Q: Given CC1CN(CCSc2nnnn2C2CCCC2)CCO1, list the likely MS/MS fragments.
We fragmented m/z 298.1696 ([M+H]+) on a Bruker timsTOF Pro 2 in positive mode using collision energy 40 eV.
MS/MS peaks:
114.092 (100) [C6H12NO+], 128.107 (84) [C7H14NO+], 84.081 (10) [C5H10N+], 100.076 (8) [C5H10NO+], 98.097 (6) [C6H12N+], 70.066 (4) [C4H8N+], 96.081 (4) [C6H10N+], 129.023 (4) [C3H5N4S+], 160.079 (3) [C7H14NOS+], 82.066 (3) [C5H8N+], 99.068 (3), 72.081 (3) [C4H10N+]
